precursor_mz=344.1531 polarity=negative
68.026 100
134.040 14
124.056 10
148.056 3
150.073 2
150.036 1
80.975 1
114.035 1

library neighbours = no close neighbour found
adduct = [M-H]-
formula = C17H20FN5O2
fragments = 134.040 C8H5FN-, 124.056 C7H7FN-, 68.026 C2H2N3-
smiles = Cc1cc(F)ccc1N1CCCC(NC(=O)CCn2cncn2)C1=O
instrument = Bruker timsTOF Pro 2
collision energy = 60 eV
ccs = 182.4
